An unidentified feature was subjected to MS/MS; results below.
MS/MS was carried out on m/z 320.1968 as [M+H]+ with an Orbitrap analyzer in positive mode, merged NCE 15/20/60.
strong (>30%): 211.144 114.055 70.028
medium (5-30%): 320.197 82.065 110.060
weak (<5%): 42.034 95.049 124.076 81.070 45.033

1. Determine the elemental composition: C17H25N3O3
2. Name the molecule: 4-(4-{[(3-methylpyridin-4-yl)oxy]methyl}piperidine-1-carbonyl)morpholine
3. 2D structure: Cc1cnccc1OCC1CCN(C(=O)N2CCOCC2)CC1
